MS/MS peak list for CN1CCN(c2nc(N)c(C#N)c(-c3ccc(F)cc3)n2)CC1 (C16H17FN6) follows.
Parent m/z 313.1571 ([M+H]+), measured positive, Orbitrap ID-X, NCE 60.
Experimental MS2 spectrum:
LARGE (over 30%): 256.099
MEDIUM (5 to 30%): 44.049 58.065 67.029 69.045 122.040 188.062 189.046 213.057 229.089
SMALL (up to 5%): 42.034 84.081 92.024 171.035 214.078 215.073 230.084 239.073 282.115
